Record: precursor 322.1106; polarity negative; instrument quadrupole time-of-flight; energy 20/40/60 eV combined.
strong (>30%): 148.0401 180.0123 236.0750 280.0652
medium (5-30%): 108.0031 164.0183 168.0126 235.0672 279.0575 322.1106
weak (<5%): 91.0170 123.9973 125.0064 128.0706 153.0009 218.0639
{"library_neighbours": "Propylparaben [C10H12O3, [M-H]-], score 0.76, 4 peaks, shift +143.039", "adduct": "[M-H]-", "neutral_mass": "323.1191", "formula": "C16H21NO4S", "fragments": "280.0652 C13H14NO4S-; 236.0750 C12H14NO2S-; 180.0123 C8H6NO2S-", "rdbe": "7", "smiles": "CC(C)S(=O)c1ccc(C(=O)N2CCC(C)(C(=O)O)C2)cc1", "name": "3-methyl-1-[4-(propane-2-sulfinyl)benzoyl]pyrrolidine-3-carboxylic acid"}
